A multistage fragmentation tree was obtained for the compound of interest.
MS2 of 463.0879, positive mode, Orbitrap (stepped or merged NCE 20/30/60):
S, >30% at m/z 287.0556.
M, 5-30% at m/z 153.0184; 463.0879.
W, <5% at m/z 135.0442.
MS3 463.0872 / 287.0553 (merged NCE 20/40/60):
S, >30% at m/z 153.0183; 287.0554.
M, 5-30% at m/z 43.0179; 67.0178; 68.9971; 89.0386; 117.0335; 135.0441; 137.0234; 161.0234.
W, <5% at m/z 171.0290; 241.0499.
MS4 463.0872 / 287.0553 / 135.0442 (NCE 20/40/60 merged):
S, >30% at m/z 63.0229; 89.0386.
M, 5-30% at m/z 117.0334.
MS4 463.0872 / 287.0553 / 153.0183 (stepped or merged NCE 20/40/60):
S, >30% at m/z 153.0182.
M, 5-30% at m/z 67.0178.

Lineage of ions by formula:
C21H19O12+, minus C6H8O6 gives C15H11O6+, minus C7H4O4 gives C8H7O2+
PRECURSOR_TYPE:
[M+H]+
Write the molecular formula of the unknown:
C21H18O12
Identify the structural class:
Flavonoid glycosides
Write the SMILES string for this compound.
O=C(O)C1OC(Oc2cc(O)c3c(=O)cc(-c4ccc(O)c(O)c4)oc3c2)C(O)C(O)C1O
What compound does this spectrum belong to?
Luteolin-7-glucuronide
Where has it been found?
Cynara cardunculus, Sonchus arvensis, Tanacetum parthenium and others
